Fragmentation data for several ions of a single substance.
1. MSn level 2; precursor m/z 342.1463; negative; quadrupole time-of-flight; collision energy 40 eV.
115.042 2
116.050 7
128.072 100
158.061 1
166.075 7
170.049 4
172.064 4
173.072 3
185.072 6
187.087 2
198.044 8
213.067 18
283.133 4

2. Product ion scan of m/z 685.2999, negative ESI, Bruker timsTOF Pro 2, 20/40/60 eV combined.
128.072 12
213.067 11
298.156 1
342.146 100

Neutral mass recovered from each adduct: 343.1536 from 342.1463 as [M-H]-; 343.1536 from 685.2999 as [2M-H]-.
FORMULA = C18H21N3O4
FRAGMENTS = from the [M-H]- precursor, 213.067 C12H9N2O2-, 198.044 C11H6N2O2-, 166.075 C8H10N2O2-, 128.072 C6H10NO2-, 116.050 C8H6N-
NAME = 1-(2-{1-[3-(cyanomethyl)phenyl]-N-methylformamido}acetyl)piperidine-4-carboxylic acid
SMILES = CN(CC(=O)N1CCC(C(=O)O)CC1)C(=O)c1cccc(CC#N)c1
